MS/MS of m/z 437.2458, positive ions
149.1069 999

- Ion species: [M+H]+
- Which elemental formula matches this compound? C24H29FN6O
- Give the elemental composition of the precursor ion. C24H30FN6O+
- Determine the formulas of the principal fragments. 149.1069 C9H13N2+
- What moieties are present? methoxy; tertiary amine; benzene ring; piperazine; pyrazole; pyrimidine; aryl fluoride
- Structural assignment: COc1ccc(-c2ncnc(N3CCN(Cc4c5c(nn4C)CCCC5)CC3)c2F)cc1
- Instrument: Orbitrap ID-X
- Collision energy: NCE 30
